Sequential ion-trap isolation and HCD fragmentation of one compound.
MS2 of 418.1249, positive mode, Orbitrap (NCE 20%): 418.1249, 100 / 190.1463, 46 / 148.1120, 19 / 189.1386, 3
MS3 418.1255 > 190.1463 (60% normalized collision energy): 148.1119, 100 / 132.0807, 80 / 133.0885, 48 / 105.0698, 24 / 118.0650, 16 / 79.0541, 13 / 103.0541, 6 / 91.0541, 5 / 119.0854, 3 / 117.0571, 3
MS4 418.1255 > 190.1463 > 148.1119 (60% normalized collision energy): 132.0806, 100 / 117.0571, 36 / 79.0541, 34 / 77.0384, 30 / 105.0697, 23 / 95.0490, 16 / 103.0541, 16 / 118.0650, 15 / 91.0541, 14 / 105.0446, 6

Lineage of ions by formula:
C20H24N3O3S2+ -(C8H6NO3S2)-> C12H18N2+ -(C2H4N)-> C10H14N+
Question: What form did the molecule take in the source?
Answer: [M+H]+
Question: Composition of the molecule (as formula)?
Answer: C20H23N3O3S2
Question: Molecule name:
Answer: 1-(2,4-DIMETHYLPHENYL)-4-{[4-(3-METHYL-1,2-OXAZOL-5-YL)THIOPHEN-2-YL]SULFONYL}PIPERAZINE
Question: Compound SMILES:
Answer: Cc1ccc(N2CCN(S(=O)(=O)c3cc(-c4cc(C)no4)cs3)CC2)c(C)c1
